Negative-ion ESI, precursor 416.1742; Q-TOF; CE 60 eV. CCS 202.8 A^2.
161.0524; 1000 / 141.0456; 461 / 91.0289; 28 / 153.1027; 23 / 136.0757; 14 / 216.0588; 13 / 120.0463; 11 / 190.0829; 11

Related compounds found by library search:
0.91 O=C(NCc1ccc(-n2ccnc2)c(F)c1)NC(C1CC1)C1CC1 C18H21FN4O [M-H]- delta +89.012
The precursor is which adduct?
[M+HCOO]-
Which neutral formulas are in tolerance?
C19H22FN5O2 (+0.7 ppm), C12H27FN5O5P (+7.0 ppm), C13H29N3O7S (+9.1 ppm); 54 CHNOPSFCl formulas within 10 ppm
Best-fit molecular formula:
C19H22FN5O2
Elucidated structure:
O=C1CCC(NC(=O)NCc2ccc(-n3ccnc3)c(F)c2)C(C2CC2)N1
